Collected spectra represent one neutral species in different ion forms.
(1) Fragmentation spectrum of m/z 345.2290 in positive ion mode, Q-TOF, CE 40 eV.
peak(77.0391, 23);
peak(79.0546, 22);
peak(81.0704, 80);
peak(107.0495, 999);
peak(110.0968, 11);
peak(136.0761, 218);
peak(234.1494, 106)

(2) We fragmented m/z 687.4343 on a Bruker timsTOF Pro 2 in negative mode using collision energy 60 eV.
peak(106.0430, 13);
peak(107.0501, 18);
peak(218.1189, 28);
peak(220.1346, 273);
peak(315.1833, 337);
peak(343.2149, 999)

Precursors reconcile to 344.2217 from 345.2290 as [M+H]+, 344.2208 from 687.4343 as [2M-H]-.
formula: C19H28N4O2
fragments: from the [M+H]+ precursor, 234.1494 C14H20NO2+, 136.0761 C8H10NO+, 107.0495 C7H7O+, 81.0704 C6H9+
smiles: CCn1c(C)nnc1CN(Cc1cccc(O)c1)C1CCC(O)CC1
